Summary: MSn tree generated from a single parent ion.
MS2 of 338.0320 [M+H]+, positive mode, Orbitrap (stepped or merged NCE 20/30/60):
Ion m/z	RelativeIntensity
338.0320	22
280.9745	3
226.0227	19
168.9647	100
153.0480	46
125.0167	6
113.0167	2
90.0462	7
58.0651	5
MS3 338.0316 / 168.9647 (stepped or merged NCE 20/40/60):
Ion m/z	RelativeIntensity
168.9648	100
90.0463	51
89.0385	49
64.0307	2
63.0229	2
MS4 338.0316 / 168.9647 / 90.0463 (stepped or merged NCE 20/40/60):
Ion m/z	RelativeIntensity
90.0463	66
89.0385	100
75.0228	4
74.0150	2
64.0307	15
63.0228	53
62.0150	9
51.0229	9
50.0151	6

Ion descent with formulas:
C14H17BrN3S+, minus C7H11N3S gives C7H6Br+, minus Br gives C7H6+
FORMULA: C14H16BrN3S
SMILES: Brc1ccc(CNCCCSc2ncccn2)cc1
NAME: N-(4-bromobenzyl)-3-(pyrimidin-2-ylsulfanyl)propan-1-amine
